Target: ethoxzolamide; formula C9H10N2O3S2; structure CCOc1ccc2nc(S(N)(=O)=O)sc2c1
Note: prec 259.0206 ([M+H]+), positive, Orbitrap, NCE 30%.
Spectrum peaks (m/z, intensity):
- major (30-100%): 178.0320, 150.0007
- moderate (5-30%): 196.0425, 181.9906, 138.0007
- minor (0-5%): 153.9955, 165.9956, 122.9898, 168.0114, 259.0205
